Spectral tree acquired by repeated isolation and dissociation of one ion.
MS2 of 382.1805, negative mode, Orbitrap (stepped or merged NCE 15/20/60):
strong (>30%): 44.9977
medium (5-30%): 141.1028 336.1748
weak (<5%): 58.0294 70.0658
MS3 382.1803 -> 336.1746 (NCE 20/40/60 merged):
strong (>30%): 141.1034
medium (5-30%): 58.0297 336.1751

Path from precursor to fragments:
C18H28N3O4S- -(CH2O2)-> C17H26N3O2S-
Adduct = [M+HCOO]-
Formula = C17H27N3O2S
Smiles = CC(=O)N1CCCN(C(=O)NC(CC(C)C)c2cccs2)CC1
